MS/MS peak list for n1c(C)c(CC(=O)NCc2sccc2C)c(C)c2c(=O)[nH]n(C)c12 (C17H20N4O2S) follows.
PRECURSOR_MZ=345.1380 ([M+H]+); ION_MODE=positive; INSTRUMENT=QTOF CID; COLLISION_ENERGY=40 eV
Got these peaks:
tall (over 30%): 111.0273, 190.0983
medium (5 to 30%): 218.0930, 235.1196, 345.1388, 219.0900, 247.1193, 176.0825, 113.0233, 217.0844
short (up to 5%): 177.0891, 175.0750, 234.1122, 217.1098, 77.0391
Ion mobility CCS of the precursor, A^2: 186.8
